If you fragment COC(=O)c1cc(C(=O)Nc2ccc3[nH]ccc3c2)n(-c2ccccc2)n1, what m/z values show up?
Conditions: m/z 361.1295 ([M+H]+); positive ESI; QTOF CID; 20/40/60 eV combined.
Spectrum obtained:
117.0580=0.08 [C8H7N+]  143.0513=0.05
195.0674=0.07 [C11H7N4+]  329.1048=1.00 [C19H13N4O2+]
347.1172=0.13 [C19H15N4O3+]
CCS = 269.7
